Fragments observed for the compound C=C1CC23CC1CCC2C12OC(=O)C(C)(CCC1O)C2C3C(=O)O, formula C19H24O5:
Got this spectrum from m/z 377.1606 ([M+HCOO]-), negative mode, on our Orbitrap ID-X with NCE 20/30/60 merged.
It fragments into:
       mz intensity
-------------------
 215.1433        59
 243.1742        35
 287.1645        10
 303.1222        68
 331.1531       100
 359.1477        38
 377.1581        19
